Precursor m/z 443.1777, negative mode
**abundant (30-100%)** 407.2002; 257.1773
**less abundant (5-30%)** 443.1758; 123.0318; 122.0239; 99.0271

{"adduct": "[M+Cl]-", "formula": "C21H32N2O4S", "fragments": "407.2002 C21H31N2O4S-; 99.0271 C5H7S-", "neutral_losses": "ClH (hydrogen chloride) to 407.2002", "smiles": "c1cc(NC(=O)C2CCC(CCCC)CC2)ccc1S(=O)(=O)N1CCOCC1", "instrument": "Orbitrap ID-X", "collision_energy": "NCE 15/20/60 merged"}
